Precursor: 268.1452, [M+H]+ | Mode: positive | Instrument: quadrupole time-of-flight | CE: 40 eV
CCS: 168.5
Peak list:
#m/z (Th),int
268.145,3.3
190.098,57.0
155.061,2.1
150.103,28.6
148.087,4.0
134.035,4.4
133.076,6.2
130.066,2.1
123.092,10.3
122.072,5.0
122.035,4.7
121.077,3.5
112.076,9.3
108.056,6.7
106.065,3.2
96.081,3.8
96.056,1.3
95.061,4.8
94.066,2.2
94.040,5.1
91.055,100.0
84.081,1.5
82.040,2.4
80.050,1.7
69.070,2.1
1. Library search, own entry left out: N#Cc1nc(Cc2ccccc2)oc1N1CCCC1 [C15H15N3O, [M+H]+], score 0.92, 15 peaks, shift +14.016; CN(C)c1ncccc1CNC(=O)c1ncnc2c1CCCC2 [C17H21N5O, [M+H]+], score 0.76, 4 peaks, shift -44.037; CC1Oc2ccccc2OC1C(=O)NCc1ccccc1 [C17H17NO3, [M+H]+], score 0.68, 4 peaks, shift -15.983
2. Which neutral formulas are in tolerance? C16H17N3O (+2.9 ppm), C14H22NO2P (-3.3 ppm), C10H19F2N3O3 (-5.7 ppm), C13H21N3OS (-9.8 ppm); 12 CHNOPSFCl formulas within 10 ppm
3. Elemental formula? C16H17N3O
4. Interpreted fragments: 190.098 C10H12N3O+, 150.103 C8H12N3+, 91.055 C7H7+
5. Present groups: nitrile; benzene ring; piperidine
6. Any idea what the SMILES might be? N#Cc1nc(Cc2ccccc2)oc1N1CCCCC1
